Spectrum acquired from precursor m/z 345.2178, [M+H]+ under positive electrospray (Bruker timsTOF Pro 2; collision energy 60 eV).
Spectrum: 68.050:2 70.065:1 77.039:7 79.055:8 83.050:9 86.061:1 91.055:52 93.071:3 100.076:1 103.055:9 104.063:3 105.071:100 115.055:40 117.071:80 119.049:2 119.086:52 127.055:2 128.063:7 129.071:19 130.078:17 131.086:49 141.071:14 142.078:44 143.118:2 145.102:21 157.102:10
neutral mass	344.2100
precursor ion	C20H29N2O3+
fragments	131.086 C10H11+, 119.086 C9H11+, 117.071 C9H9+, 105.071 C8H9+, 91.055 C7H7+
formula	C20H28N2O3
rdbe	8
groups	amide; tertiary amine; benzene ring; morpholine; pyrrolidine
smiles	C1COCCC1(C(=O)N1CC2OCCN(C)C2C1)c1ccccc1C
name	(4aS,7aR)-4-methyl-6-[4-(2-methylphenyl)oxane-4-carbonyl]-octahydropyrrolo[3,4-b][1,4]oxazine
